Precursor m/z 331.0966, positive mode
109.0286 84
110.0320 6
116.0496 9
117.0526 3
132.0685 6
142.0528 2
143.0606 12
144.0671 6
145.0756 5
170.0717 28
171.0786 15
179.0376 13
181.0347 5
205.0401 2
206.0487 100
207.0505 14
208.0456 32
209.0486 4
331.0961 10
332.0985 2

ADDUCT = [M+H]+
CANDIDATE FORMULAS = C13H15F5O4 (+0.8 ppm), C16H15ClN4O2 (+2.9 ppm), C8H19ClN6O4S (+4.9 ppm), C9H11F5N6O2 (+9.0 ppm); 83 CHNOPSFCl formulas within 10 ppm
FORMULA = C16H15ClN4O2
FRAGMENTS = 206.0487 C10H9ClN3+; 170.0717 C10H8N3+; 143.0606 C9H7N2+; 132.0685 C8H8N2+; 109.0286 C6H5O2+
SMILES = Cc1ccc(CNC(=O)c2ccoc2C)c(-n2cc(Cl)cn2)n1
INSTRUMENT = Bruker timsTOF Pro 2
COLLISION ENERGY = stepped 20/40/60 eV
CCS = 176.8
